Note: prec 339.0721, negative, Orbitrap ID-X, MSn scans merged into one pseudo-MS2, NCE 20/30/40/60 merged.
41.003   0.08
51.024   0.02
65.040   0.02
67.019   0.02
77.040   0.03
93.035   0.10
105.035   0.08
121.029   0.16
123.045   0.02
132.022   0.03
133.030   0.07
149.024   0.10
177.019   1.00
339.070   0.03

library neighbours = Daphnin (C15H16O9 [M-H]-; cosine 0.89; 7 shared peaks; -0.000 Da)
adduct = [M-H]-
neutral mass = 340.0794
candidate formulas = C15H16O9 (-0.2 ppm), C8H17Cl2F3N6O (+0.2 ppm), C12H22ClN2O3PS (+4.8 ppm); 50 CHNOPSFCl formulas within 5 ppm
formula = C15H16O9
fragments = 177.019 C9H5O4-, 149.024 C8H5O3-, 41.003 C2HO-
neutral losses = C6H10O5 (an anhydrohexose) to 177.019
np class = Shikimates and Phenylpropanoids / Coumarins / Simple coumarins
smiles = O=c1ccc2ccc(O)c(OC3OC(CO)C(O)C(O)C3O)c2o1
name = Daphnetin-8-glucoside
main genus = Daphne
